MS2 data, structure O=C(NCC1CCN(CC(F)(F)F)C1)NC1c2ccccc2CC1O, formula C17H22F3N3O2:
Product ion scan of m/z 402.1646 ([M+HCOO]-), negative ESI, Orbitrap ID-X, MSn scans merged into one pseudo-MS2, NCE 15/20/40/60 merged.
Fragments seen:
41.9983  3 (CNO-)
44.0140  5 (CH2NO-)
44.9977  100
130.0661  69 (C9H8N-)
148.0766  10 (C9H10NO-)
338.1485  42 (C17H19F3N3O-)
356.1590  55 (C17H21F3N3O2-)
402.1648  21
